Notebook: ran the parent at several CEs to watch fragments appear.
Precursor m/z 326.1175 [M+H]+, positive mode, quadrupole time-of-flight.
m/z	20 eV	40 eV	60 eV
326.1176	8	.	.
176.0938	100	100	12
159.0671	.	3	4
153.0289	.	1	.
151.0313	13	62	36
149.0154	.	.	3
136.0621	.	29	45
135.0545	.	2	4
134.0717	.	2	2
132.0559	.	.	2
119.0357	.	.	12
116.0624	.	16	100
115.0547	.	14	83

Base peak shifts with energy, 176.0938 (C8H10N5+) first, then 116.0624 (C9H8+) at the top of the ramp.
1. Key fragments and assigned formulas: 176.0938 C8H10N5+; 151.0313 C9H8Cl+; 136.0621 C5H6N5+; 119.0357 C5H3N4+; 116.0624 C9H8+; 115.0547 C9H7+
2. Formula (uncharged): C17H16ClN5
3. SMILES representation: Clc1ccc2c(c1)CCC2Nc1ncnc2c1ncn2C1CC1
